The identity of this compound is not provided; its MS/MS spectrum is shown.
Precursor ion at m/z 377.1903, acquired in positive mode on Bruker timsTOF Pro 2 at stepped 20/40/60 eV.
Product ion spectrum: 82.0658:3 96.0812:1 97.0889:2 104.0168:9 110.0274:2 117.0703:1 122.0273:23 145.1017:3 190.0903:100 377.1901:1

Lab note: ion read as [M+H]+, so M = 377.1903 - 1.0073 = 376.1830 Da.
Within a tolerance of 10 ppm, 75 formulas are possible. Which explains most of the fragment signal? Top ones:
C17H29FN2O4S -0.5 ppm, 100%
C11H30FN6O3PS +2.3 ppm, 97%
C10H29FN8O2S2 -2.3 ppm, 97%
C20H28N2O3S +2.6 ppm, 100%
C10H26F2N8O3S +3.6 ppm, 99%
Candidate C20H28N2O3S preferred (+2.6 ppm, RDBE 8); candidates such as C17H29FN2O4S achieve the same coverage only with more heteroatom kinds.
Observed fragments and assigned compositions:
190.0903 C8H16NO2S+, loss of C12H13NO
122.0273 C3H8NO2S+, loss of C17H21NO
104.0168 C3H6NOS+, loss of C17H23NO2
Portions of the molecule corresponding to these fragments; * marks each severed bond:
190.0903 *N1CCC2(CCC2)S(=O)(=O)CC1
Our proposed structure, O=C(NC1CCc2ccccc2CC1)N1CCC2(CCC2)S(=O)(=O)CC1, matches the formula C20H28N2O3S.
